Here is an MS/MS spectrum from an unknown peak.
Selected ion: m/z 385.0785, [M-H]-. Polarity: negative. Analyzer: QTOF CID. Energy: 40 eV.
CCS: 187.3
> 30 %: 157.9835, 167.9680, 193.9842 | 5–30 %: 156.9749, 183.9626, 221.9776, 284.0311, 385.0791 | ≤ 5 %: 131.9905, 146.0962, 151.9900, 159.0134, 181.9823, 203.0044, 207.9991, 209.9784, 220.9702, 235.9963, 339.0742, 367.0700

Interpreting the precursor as [M-H]- gives M = 385.0785 + 1.0073, i.e. 386.0858 Da.
Taking C20H19ClN2O2S from the 184 candidates at 10 ppm (+0.5 ppm error, RDBE 12).
Explaining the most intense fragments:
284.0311 C16H11ClNS-, loss of C4H7NO2
221.9776 C10H5ClNOS-, loss of C10H13NO
193.9842 C9H5ClNS-, loss of C11H13NO2
183.9626 C7H3ClNOS-, loss of C13H15NO
167.9680 C7H3ClNS-, loss of C13H15NO2
157.9835 C6H5ClNS-, loss of C14H13NO2
156.9749 C9HOS-, loss of C11H17ClN2O
Fragment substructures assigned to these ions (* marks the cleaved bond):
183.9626 *Sc1ccc(Cl)cc1NC(*)=O
157.9835 *Nc1cc(Cl)ccc1S*
We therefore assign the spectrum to O=C1Nc2cc(Cl)ccc2SC1CC(=O)N(Cc1ccccc1)C1CC1, a compound of formula C20H19ClN2O2S.
